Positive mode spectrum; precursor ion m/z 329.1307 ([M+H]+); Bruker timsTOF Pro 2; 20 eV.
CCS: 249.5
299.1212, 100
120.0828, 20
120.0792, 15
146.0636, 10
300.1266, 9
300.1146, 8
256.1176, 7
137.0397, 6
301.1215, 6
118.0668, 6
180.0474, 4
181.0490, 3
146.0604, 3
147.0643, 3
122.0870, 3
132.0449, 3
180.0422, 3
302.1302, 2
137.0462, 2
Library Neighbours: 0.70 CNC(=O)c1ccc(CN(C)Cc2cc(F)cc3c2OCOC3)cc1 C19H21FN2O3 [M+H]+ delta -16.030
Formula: C18H17FN2O3
Smiles: c12cc(F)cc(CNC(=O)N3Cc4ccccc4C3)c1OCOC2
Name: N-[(6-fluoro-2,4-dihydro-1,3-benzodioxin-8-yl)methyl]-2,3-dihydro-1H-isoindole-2-carboxamide
